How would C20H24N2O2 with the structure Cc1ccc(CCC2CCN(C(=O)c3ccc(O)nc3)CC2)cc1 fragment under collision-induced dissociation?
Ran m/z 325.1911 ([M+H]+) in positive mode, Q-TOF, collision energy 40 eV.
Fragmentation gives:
325.1908  6 C20H25N2O2+
204.1750  36 C14H22N+
202.1592  16 C14H20N+
131.0863  7 C10H11+
124.0396  20 C6H6NO2+
122.0240  100 C6H4NO2+
105.0702  22 C8H9+
94.0291  12 C5H4NO+
Ion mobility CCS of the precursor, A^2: 187.6
